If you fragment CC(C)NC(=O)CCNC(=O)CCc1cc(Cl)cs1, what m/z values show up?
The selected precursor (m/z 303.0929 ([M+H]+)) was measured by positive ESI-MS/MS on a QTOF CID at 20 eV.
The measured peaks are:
244.020 100 C10H11ClNO2S+
114.092 22 C6H12NO+
131.118 22 C6H15N2O+
202.010 18 C8H9ClNOS+
303.092 14 C13H20ClN2O2S+
172.983 12 C7H6ClOS+
Ion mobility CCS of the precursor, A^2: 165.3
